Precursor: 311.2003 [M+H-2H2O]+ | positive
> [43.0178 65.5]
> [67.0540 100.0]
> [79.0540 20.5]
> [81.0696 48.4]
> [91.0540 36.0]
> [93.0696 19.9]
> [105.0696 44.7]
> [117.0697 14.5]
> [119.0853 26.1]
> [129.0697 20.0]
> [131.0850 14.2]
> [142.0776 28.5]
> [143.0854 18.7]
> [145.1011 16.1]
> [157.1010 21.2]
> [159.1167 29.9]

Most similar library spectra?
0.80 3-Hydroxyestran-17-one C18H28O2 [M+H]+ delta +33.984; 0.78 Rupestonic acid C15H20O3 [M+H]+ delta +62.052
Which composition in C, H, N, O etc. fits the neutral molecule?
C21H30O4
What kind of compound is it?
Lipids and lipid-like molecules > Steroids and steroid derivatives > Oxosteroids
Inferred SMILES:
C1=C(C(C)=O)C2(C)CC(O)C3C(CC=C4CC(O)CC(O)C43C)C2C1
Which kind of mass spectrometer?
Orbitrap ID-X
CE:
NCE 60%
